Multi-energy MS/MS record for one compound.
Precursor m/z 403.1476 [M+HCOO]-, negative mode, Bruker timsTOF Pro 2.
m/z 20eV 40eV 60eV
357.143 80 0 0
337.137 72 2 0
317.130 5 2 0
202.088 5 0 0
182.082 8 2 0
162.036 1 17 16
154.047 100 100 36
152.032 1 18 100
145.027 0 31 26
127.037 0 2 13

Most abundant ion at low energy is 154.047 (C8H6F2N-); at high energy it is 152.032 (C8H4F2N-).
- Formula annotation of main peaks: 357.143 C17H20F3N2O3-; 337.137 C17H19F2N2O3-; 162.036 C9H5FNO-; 154.047 C8H6F2N-; 152.032 C8H4F2N-; 145.027 C7H4F3-
- What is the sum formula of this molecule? C17H21F3N2O3
- Canonical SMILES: COC1CCCCN(CC(=O)NCCc2ccc(F)c(F)c2F)C1=O
- What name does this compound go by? 2-(3-methoxy-2-oxoazepan-1-yl)-N-[2-(2,3,4-trifluorophenyl)ethyl]acetamide
